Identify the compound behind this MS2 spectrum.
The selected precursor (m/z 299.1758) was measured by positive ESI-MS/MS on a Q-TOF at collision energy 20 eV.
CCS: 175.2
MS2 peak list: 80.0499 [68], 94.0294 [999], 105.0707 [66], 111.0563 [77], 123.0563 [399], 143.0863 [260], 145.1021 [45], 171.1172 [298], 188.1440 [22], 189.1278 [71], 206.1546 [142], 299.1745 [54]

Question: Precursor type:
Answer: [M+H]+
Question: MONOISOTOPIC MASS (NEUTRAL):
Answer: 298.1681
Question: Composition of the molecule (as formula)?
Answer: C18H22N2O2
Question: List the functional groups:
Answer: amide; benzene ring
Question: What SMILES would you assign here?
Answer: Cc1ccc(C2OCCCC2CNC(=O)c2ccc[nH]2)cc1
Question: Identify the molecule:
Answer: N-{[2-(4-methylphenyl)oxan-3-yl]methyl}-1H-pyrrole-2-carboxamide
